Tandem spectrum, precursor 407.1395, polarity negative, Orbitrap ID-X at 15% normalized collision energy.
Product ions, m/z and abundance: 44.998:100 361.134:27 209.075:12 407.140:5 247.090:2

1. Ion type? [M+HCOO]-
2. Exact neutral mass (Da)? 362.1413
3. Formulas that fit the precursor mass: C17H22N4O3S (+0.1 ppm), C13H27FO8S (+0.6 ppm), C9H24ClFN8O2S (-0.7 ppm), C25H18N2O (-1.7 ppm); 49 CHNOPSFCl formulas within 5 ppm
4. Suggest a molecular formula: C17H22N4O3S
5. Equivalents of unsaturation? 9
6. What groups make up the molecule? urea, thioether, benzene ring
7. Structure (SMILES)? CSCc1cccc(CNC(=O)NC2CCOC2c2nc(C)no2)c1
8. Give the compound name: rac-3-[(2R,3S)-2-(3-methyl-1,2,4-oxadiazol-5-yl)oxolan-3-yl]-1-({3-[(methylsulfanyl)methyl]phenyl}methyl)urea
